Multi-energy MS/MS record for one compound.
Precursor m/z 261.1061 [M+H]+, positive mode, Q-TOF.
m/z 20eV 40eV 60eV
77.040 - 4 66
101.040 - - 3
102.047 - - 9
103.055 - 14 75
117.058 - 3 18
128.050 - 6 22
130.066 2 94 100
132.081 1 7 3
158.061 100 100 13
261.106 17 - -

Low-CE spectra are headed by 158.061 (C10H8NO+); high-CE spectra are headed by 130.066 (C9H8N+).
{"fragments": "158.061 C10H8NO+, 130.066 C9H8N+, 128.050 C9H6N+, 117.058 C8H7N+", "formula": "C14H16N2OS", "smiles": "Cc1cccn2cc(C(=O)NCC3CSC3)cc12"}
